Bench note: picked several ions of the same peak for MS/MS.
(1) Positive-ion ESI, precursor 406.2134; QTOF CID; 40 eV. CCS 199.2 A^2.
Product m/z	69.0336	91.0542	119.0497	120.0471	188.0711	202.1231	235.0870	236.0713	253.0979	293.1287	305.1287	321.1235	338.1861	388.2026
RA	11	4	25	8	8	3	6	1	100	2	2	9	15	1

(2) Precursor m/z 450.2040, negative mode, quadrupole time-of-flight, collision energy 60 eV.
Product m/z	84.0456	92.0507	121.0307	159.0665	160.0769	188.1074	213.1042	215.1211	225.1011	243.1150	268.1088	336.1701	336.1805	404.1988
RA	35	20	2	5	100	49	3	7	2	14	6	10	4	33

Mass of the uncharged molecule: 405.2061 from 406.2134 as [M+H]+, 405.2058 from 450.2040 as [M+HCOO]-.
Formula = C24H27N3O3
Fragments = from the [M+HCOO]- precursor, 404.1988 C24H26N3O3-; 188.1074 C12H14NO-; 160.0769 C10H10NO-; 92.0507 C6H6N-; 84.0456 C4H6NO-
Smiles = O=C(NCc1cccc(C(=O)N2CCCCC2)c1)c1cccc(NC(=O)C2CC2)c1
